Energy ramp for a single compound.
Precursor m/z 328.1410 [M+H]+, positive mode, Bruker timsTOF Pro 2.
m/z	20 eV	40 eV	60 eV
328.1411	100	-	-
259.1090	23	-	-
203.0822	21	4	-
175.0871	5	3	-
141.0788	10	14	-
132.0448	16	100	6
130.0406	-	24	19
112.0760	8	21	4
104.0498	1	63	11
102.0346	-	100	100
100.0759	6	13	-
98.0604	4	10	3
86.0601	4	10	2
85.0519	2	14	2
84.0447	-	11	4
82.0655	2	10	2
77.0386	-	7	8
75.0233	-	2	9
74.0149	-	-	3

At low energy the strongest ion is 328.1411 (C16H18N5O3+), but at high energy 102.0346 (C7H4N+) outgrows it.
Fragmentation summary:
259.1090 C14H15N2O3+, 203.0822 C11H11N2O2+, 141.0788 C5H9N4O+, 132.0448 C8H6NO+, 112.0760 C6H10NO+, 104.0498 C7H6N+, 102.0346 C7H4N+, 100.0759 C5H10NO+
Suggest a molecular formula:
C16H17N5O3
Can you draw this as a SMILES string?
N#Cc1ccc(OCC(=O)N2CCOC(Cn3ccnn3)C2)cc1
